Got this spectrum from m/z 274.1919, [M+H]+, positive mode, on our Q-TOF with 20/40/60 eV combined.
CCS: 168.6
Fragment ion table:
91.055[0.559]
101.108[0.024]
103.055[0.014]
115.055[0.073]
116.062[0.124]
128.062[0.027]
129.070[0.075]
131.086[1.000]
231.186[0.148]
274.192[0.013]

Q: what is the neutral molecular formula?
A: C16H23N3O
Q: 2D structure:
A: CC(=Cc1ccccc1)CN1CCCN(C(N)=O)CC1
Q: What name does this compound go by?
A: 4-(2-methyl-3-phenylprop-2-en-1-yl)-1,4-diazepane-1-carboxamide
